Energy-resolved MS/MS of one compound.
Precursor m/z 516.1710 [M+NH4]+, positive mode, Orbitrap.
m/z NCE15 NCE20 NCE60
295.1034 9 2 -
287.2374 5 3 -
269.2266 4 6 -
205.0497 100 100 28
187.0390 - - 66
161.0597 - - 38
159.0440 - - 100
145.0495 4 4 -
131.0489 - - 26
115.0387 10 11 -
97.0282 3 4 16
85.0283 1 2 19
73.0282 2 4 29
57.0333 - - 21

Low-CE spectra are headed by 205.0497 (C11H9O4+); high-CE spectra are headed by 159.0440 (C10H7O2+).
Fragments: 205.0497 C11H9O4+, 187.0390 C11H7O3+, 161.0597 C10H9O2+, 159.0440 C10H7O2+, 131.0489 C9H7O+, 115.0387 C5H7O3+, 97.0282 C5H5O2+, 85.0283 C4H5O2+
Formula: C22H26O13
Smiles: C1(COC2OCC(O)C(O)C2O)OC(Oc2cc(C(=O)O)c(O)c3ccccc23)C(O)C(O)C1O
